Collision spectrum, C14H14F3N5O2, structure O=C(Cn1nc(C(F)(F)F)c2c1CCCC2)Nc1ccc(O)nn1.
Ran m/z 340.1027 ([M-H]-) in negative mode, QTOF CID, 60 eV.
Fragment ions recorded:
Big peaks [over 30%]: 189.0651 187.0490 169.0579 143.0614 110.0355. Mid-size peaks [5 to 30%]: 163.0668 159.0568 155.0423 149.0525 141.0511 136.0158 68.9955. Small peaks [up to 5%]: 208.0458 166.0349 161.0526 157.0391.
